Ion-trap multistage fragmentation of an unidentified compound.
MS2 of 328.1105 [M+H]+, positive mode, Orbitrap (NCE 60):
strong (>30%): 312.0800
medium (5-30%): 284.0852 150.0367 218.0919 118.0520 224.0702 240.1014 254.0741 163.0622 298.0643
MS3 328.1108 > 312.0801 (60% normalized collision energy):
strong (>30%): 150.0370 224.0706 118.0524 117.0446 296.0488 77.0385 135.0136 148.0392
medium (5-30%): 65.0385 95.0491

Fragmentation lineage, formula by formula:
C17H18N3O2S+ -(CH4)-> C16H14N3O2S+
Give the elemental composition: C17H17N3O2S. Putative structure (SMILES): COc1ccc(-c2nnc(SC)n2-c2ccccc2)cc1OC.
